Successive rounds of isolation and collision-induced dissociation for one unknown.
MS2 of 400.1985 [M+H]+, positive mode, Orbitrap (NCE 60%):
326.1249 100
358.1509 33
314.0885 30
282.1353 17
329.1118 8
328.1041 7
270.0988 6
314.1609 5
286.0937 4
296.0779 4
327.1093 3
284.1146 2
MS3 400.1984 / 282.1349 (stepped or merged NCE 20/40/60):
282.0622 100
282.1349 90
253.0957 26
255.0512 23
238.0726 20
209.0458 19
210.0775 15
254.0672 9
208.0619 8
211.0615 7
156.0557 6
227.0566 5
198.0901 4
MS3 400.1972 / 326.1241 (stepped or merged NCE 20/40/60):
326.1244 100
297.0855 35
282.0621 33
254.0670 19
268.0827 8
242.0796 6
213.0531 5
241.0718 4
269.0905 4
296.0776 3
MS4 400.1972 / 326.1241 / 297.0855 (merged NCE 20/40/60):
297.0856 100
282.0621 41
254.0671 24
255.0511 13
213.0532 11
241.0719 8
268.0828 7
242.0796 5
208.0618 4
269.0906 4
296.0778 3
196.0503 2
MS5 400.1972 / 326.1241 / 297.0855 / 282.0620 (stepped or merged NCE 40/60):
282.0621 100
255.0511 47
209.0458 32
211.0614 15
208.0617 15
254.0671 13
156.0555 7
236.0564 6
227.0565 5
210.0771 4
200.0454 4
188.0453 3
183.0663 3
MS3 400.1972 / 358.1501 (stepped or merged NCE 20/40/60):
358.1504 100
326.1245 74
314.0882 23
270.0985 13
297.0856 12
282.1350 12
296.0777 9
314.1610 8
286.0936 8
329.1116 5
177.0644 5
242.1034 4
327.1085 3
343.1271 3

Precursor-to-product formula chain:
C20H26N5O4+, minus C5H10O3 gives C15H16N5O+
C20H26N5O4+, minus C4H10O gives C16H16N5O3+, minus C2H5 gives C14H11N5O3+, minus CH3 gives C13H8N5O3+
C20H26N5O4+, minus C3H6 gives C17H20N5O4+
- what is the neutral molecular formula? C20H25N5O4
- 2D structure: C(C)(C)N1c2nc(Nc3ccc(C(=O)O)cc3OC)ncc2N(C)C(=O)C1CC
